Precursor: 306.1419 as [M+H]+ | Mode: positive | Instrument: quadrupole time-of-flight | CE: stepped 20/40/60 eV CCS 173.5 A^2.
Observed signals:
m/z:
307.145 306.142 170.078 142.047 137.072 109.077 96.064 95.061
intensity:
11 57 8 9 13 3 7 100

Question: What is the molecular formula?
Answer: C16H17F2N3O
Question: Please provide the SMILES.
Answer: Cn1cc(CCC(=O)N2CCCc3c(F)ccc(F)c32)cn1
